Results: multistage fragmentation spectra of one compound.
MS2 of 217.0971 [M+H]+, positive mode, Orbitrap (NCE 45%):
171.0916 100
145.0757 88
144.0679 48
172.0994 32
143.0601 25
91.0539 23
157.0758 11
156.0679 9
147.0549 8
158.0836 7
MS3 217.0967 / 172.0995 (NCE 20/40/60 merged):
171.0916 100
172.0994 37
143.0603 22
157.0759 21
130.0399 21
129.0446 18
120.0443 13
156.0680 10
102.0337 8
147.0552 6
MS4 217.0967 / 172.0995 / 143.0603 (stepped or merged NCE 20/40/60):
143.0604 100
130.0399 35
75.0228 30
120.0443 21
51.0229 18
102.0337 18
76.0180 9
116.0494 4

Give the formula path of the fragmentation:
C12H13N2O2+, minus CHO2 gives C11H12N2+, minus C2H5 gives C9H7N2+
Question: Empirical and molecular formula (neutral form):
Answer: C12H12N2O2
Question: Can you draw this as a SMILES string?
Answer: C(=O)(O)C(C)Cc1cnc2ccccc2n1
